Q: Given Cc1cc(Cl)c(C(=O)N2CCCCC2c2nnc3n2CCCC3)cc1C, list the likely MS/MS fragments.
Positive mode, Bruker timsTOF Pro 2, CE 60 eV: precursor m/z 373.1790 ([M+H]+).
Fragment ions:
- 77.0392 = 3.3
- 82.0400 = 2.3
- 103.0544 = 14.1
- 124.0875 = 19.3
- 139.0314 = 27.0
- 167.0261 = 100.0
CCS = 190.3
